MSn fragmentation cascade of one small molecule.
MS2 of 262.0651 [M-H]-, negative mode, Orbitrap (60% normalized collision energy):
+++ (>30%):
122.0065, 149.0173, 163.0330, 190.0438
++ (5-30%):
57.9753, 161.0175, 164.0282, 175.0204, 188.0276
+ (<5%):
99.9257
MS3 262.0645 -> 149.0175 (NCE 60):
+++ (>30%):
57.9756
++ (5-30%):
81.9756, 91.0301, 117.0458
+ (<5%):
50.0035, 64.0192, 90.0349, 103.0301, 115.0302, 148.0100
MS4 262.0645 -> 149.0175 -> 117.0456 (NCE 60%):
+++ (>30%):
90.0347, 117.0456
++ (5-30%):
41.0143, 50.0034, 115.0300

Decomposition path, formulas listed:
C12H12N3O2S- -(C5H7NO2)-> C7H5N2S- -(S)-> C7H5N2-
Give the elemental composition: C12H13N3O2S
Name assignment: 1-{6-methylthieno[2,3-d]pyrimidin-4-yl}pyrrolidine-2-carboxylic acid
Q: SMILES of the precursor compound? Cc1cc2c(N3CCCC3C(=O)O)ncnc2s1
